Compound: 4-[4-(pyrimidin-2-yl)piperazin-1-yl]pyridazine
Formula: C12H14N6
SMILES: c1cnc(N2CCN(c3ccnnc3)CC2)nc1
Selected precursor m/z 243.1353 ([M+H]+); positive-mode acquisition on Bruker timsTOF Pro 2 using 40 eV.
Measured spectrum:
78.034(4)
79.030(10) C4H3N2+
80.050(20)
81.045(6) C4H5N2+
95.061(23)
96.057(10) C4H6N3+
120.056(2) C6H6N3+
122.072(100) C6H8N3+
133.064(3) C7H7N3+
148.087(7) C8H10N3+
Collision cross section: 156.0
